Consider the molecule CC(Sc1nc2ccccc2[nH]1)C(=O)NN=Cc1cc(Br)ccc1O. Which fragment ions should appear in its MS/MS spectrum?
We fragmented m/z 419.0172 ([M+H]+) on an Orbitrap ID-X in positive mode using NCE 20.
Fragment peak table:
mz = 151.0325 205.0434 214.9820 240.9978 268.9928 419.0192
relative abundance = 0.98 1.00 0.16 0.11 0.09 0.06
annotation = [C7H7N2S+] [C10H9N2OS+] [C7H8BrN2O+] [C9H10BrN2O+] [C10H10BrN2O2+] [C17H16BrN4O2S+]
